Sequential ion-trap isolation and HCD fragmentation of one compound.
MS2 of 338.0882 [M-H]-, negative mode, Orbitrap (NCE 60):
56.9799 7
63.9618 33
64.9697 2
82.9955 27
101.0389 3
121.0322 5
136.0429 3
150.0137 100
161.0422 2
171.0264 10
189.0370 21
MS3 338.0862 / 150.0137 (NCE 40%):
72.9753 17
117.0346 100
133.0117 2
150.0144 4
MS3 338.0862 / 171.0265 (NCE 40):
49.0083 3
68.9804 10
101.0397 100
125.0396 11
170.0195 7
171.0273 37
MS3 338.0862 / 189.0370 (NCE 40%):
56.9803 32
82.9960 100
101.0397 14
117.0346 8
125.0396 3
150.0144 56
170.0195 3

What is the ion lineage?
C16H20NO3S2-, minus C5H13NO3S gives C11H7S-
C16H20NO3S2-, minus C5H11NO2S gives C11H9OS-
Q: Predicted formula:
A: C16H21NO3S2
Q: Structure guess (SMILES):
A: CC(C)CS(=O)(=O)NCc1ccc(C(O)c2ccccc2)s1
